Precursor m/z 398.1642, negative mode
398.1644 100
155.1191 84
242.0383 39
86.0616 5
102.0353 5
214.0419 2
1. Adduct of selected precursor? [M-H]-
2. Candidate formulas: C19H29NO6S (-0.2 ppm), C22H26ClN3O2 (+0.3 ppm), C17H29ClF3N3S (-2.0 ppm), C18H19F2N9 (-4.2 ppm), C14H31Cl2N7S (-6.0 ppm); 91 CHNOPSFCl formulas within 10 ppm
3. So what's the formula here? C22H26ClN3O2
4. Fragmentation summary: 242.0383 C14H9ClNO-, 155.1191 C8H15N2O-, 102.0353 C7H4N-, 86.0616 C4H8NO-
5. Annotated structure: CC(C)C(=O)N1CCN(C(=O)NC(c2ccccc2)c2ccc(Cl)cc2)CC1
6. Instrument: Bruker timsTOF Pro 2
7. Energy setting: 20 eV
8. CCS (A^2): 206.5
